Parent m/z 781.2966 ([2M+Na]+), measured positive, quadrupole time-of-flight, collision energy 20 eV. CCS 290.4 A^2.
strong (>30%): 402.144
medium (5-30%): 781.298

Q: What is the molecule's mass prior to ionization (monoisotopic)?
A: 379.1532
Q: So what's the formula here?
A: C21H21N3O4
Q: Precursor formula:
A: C42H42N6NaO8+
Q: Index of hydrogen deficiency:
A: 13
